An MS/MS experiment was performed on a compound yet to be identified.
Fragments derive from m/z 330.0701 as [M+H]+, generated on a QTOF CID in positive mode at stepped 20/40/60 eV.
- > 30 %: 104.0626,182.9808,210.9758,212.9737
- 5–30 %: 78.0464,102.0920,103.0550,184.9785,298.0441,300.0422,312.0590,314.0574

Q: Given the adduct [M+H]+, what is the neutral mass? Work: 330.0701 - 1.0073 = 329.0628 Da.
The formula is C14H20BrNO3 (+0.5 ppm, RDBE 5).
Major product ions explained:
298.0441 C13H17BrNO2+, loss of methanol (CH4O)
210.9758 C9H8BrO+, loss of C5H13NO2
182.9808 C8H8Br+, loss of C6H13NO3
104.0626 C8H8+, loss of C6H13BrNO3
103.0550 C8H7+, loss of C6H14BrNO3
Structure: COCC(O)CN(C)C(=O)c1cc(C)cc(C)c1Br (C14H20BrNO3).
